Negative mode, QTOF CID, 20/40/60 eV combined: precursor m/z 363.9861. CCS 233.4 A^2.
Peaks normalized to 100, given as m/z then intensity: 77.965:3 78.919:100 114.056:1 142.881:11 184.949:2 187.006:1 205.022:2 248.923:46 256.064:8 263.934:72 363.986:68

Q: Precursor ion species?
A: [M-H]-
Q: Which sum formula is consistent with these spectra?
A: C12H16BrNO5S
Q: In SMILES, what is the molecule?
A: CCCC(NS(=O)(=O)c1ccc(OC)cc1Br)C(=O)O
Q: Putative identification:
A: 2-(2-bromo-4-methoxybenzenesulfonamido)pentanoic acid
